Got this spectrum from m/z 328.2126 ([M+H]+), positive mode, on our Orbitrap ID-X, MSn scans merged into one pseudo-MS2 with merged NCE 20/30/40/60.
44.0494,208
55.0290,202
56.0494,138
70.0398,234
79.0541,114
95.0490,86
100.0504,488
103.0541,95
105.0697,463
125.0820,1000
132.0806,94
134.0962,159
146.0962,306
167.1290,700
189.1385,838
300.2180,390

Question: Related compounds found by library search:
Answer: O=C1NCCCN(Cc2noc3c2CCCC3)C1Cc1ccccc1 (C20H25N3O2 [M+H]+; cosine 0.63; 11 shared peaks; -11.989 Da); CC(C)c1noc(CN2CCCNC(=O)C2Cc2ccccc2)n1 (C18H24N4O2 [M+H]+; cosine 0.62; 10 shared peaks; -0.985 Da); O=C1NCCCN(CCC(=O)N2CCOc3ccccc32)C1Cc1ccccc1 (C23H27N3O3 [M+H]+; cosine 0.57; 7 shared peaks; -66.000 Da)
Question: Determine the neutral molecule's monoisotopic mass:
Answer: 327.2059
Question: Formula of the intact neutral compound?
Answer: C18H25N5O
Question: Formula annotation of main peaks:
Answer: 189.1385 C12H17N2+, 167.1290 C8H15N4+, 125.0820 C5H9N4+
Question: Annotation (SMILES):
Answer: CC(C)n1ncnc1CN1CCCNC(=O)C1Cc1ccccc1
